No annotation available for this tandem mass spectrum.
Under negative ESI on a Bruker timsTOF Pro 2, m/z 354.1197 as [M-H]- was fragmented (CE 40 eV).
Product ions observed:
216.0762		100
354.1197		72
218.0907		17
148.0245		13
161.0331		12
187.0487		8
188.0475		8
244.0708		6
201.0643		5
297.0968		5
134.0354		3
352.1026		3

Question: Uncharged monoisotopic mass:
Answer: 355.1256
Question: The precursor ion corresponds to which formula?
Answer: C15H15F3N5O2-
Question: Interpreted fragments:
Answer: 244.0708 C10H9F3N3O-, 218.0907 C9H11F3N3-, 216.0762 C9H9F3N3-, 201.0643 C9H8F3N2-, 187.0487 C8H6F3N2-, 161.0331 C6H4F3N2-, 134.0354 C6H4N3O-
Question: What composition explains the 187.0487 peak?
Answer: C8H6F3N2-
Question: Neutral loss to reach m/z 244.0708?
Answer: C5H6N2O
Question: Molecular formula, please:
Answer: C15H16F3N5O2
Question: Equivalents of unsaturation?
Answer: 9
Question: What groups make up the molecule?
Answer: amide; methoxy; piperidine; imidazole; trifluoromethyl
Question: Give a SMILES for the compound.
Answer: COc1ccc(C(=O)N2CCCC(c3ncc(C(F)(F)F)[nH]3)C2)nn1
